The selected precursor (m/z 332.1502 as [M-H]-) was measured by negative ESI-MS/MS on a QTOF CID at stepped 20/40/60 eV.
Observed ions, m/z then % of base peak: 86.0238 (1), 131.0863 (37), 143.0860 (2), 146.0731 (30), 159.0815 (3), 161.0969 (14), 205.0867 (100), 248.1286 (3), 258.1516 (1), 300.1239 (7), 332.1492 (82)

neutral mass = 333.1576
precursor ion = C18H22NO5-
fragments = 300.1239 C17H18NO4-, 248.1286 C14H18NO3-, 205.0867 C12H13O3-, 161.0969 C11H13O-, 146.0731 C10H10O-, 131.0863 C10H11-
neutral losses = CH4O (methanol) to 300.1239
formula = C18H23NO5
rdbe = 8
groups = carboxylic acid; amide; methoxy; benzene ring; morpholine
smiles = C1CN(C(=O)C2(c3ccc(C)c(OC)c3)CC2)CC(CC(=O)O)O1
